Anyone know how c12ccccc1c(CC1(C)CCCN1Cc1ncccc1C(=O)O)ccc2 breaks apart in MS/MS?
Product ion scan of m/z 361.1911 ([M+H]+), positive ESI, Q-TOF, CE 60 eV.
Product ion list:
- BIG PEAKS [30-100%]: 141.0704 [C11H9+]
- MID-SIZE PEAKS [5-30%]: 108.0450 [C6H6NO+] 115.0550 124.0403 [C6H6NO2+] 136.0398 [C7H6NO2+] 152.0628 [C12H8+] 153.0700 [C12H9+] 155.0862 [C12H11+] 165.0707 [C13H9+] 167.0863 [C13H11+] 179.0863 [C14H11+]
- SMALL PEAKS [0-5%]: 80.0499 [C5H6N+]
